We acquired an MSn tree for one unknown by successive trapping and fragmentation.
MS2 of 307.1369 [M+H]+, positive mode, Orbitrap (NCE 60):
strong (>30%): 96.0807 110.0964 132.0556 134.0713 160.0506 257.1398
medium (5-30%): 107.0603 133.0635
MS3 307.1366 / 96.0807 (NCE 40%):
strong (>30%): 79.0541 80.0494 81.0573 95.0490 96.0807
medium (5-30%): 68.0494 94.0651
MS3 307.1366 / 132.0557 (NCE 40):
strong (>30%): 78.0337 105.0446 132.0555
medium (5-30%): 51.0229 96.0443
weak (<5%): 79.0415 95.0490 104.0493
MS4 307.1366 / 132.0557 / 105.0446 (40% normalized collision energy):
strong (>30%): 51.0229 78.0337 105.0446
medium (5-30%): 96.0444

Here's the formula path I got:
C15H17F2N4O+, minus C9H7F2N3O gives C6H10N+
C15H17F2N4O+, minus C8H11F2NO gives C7H6N3+, minus CHN gives C6H5N2+
1. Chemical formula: C15H16F2N4O
2. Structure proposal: O=C(Cn1ncc2ncccc21)N1CCC2(CC1)CC2(F)F
